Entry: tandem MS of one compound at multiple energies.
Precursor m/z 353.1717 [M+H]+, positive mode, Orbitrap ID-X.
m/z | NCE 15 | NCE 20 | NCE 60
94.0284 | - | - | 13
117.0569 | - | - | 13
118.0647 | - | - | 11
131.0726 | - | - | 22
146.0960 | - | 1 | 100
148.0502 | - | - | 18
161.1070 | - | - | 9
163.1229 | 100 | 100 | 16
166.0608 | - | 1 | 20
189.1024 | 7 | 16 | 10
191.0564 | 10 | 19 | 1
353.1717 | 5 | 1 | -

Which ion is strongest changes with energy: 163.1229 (C10H15N2+) at the low end, 146.0960 (C10H12N+) at the high end.
- What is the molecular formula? C18H20N6O2
- SMILES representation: O=C(NCc1nc(-c2ccco2)n[nH]1)N1CCC(c2ccccn2)CC1
